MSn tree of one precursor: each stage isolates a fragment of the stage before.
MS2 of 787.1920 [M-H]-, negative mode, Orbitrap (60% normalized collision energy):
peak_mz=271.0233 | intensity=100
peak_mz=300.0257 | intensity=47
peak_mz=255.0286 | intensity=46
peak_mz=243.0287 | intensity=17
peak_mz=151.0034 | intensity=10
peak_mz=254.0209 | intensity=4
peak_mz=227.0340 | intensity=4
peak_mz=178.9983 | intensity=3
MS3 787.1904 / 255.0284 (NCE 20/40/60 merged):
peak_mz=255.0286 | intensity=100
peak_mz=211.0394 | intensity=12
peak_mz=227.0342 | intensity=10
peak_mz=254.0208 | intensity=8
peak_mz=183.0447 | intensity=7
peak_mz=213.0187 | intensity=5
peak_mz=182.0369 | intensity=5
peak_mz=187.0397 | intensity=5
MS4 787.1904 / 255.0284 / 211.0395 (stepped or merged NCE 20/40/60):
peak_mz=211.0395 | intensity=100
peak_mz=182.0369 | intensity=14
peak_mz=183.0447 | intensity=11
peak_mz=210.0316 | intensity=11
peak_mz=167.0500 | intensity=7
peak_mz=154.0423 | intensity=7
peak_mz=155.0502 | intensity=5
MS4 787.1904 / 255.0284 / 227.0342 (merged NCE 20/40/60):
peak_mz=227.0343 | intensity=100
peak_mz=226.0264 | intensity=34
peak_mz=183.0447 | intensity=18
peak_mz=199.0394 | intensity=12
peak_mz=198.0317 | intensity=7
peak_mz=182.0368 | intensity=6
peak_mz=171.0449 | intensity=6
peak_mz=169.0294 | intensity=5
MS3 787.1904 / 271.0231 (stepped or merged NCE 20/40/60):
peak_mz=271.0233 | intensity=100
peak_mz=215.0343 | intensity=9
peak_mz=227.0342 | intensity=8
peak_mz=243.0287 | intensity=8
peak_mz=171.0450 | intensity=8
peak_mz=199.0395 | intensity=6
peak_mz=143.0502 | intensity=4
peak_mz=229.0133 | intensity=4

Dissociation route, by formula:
C33H39O22-, minus C19H32O17 gives C14H7O5-, minus CO2 gives C13H7O3-
C33H39O22-, minus C19H32O17 gives C14H7O5-, minus CO gives C13H7O4-
C33H39O22-, minus C19H32O16 gives C14H7O6-
Q: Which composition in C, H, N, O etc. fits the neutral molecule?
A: C33H40O22
Q: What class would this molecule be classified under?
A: Flavonoid glycosides
Q: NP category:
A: Shikimates and Phenylpropanoids; Flavonoids
Q: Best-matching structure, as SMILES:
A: C1(O)C(CO)OC(OC2C(Oc3c(-c4ccc(O)c(O)c4)oc4cc(O)cc(O)c4c3=O)OC(CO)C(O)C2O)C(OC2OC(CO)C(O)C(O)C2O)C1O
